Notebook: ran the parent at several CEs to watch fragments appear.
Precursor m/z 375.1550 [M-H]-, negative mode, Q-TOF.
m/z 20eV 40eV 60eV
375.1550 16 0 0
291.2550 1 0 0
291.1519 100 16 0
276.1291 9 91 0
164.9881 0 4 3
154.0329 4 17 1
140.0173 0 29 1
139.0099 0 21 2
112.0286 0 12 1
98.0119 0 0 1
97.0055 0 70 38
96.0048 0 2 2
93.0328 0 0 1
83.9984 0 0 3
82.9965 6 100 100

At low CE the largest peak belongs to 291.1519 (C16H20FN2O2-); by high CE, 82.9965 (C4H3S-) is largest.
Key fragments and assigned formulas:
291.1519 C16H20FN2O2-; 154.0329 C7H8NOS-; 140.0173 C6H6NOS-; 139.0099 C6H5NOS-; 112.0286 C4H4N2O2-; 82.9965 C4H3S-
Based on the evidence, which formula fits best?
C20H25FN2O2S
What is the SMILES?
CN(CC(=O)NC(CC(C)(C)C)c1ccc(F)cc1)C(=O)c1cccs1
